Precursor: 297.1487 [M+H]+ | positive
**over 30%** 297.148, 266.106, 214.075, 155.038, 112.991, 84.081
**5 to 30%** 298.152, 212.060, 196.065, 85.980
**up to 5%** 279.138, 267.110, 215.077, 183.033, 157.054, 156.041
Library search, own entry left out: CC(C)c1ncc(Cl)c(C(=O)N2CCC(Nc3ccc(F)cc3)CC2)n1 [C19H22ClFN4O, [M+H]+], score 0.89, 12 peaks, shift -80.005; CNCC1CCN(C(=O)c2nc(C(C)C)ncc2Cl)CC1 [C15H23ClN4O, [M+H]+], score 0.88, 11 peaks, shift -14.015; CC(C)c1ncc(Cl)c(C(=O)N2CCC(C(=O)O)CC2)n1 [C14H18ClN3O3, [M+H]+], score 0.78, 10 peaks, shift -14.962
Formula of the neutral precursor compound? C14H21ClN4O
Fragment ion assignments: 155.038 C7H8ClN2+; 112.991 C4H2ClN2+; 84.081 C5H10N+
Give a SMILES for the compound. CNC1CCN(C(=O)c2nc(C(C)C)ncc2Cl)CC1
Instrument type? Bruker timsTOF Pro 2
CE: stepped 20/40/60 eV
CCS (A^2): 166.7
